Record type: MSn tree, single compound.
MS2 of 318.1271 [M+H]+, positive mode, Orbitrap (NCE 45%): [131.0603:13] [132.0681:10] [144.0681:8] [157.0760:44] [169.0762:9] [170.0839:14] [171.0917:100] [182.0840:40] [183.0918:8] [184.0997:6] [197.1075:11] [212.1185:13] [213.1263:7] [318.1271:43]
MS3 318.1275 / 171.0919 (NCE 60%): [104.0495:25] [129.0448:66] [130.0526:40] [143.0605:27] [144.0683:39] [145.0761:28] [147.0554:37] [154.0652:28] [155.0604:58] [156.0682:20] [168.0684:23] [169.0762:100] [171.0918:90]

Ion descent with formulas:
C16H20N3O2S+, minus C5H9NO2S gives C11H11N2+
Q: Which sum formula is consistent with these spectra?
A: C16H19N3O2S
Q: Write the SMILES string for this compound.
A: O=S(=O)(C1CC1)N1CCC(c2ccc3cccnc3n2)CC1
